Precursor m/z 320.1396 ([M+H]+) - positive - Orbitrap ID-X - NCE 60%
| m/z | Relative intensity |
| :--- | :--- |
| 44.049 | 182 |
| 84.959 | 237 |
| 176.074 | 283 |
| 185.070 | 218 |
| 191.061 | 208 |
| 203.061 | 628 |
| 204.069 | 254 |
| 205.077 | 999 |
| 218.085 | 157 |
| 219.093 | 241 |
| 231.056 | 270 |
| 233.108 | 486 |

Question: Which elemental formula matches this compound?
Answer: C16H18FN3O3
Question: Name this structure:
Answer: norfloxacin
Question: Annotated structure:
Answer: CCn1cc(C(=O)O)c(=O)c2cc(F)c(N3CCNCC3)cc21
